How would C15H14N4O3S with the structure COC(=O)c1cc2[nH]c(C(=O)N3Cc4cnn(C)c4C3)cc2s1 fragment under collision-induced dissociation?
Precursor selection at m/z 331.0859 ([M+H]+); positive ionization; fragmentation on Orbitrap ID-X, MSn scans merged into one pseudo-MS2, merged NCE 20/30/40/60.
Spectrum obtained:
strong (>30%): 92.9793 95.0602 [C5H7N2+] 124.0867 [C6H10N3+] 150.0660 [C7H8N3O+] 153.0004 208.0063 [C9H6NO3S+]
medium (5-30%): 42.0338 [C2H4N+] 52.0307 54.0338 [C3H4N+] 55.0416 [C3H5N+] 68.0494 96.0681 [C5H8N2+] 119.9902 [C6H2NS+] 125.0055 150.0008 [C7H4NOS+] 152.0164 [C7H6NOS+] 180.0114 [C8H6NO2S+] 256.0539 [C13H10N3OS+] 331.0857 [C15H15N4O3S+]
weak (<5%): 97.0759 [C5H9N2+]
